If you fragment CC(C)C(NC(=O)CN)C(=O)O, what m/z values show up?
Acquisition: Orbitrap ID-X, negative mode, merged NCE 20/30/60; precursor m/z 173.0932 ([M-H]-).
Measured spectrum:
below 5%: 100.077 [C5H10NO-] / 127.087 [C6H11N2O-]
5-30%: 73.040 [C2H5N2O-]
above 30% of base peak: 116.071 [C5H10NO2-] / 129.103 [C6H13N2O-] / 173.093 [C7H13N2O3-]
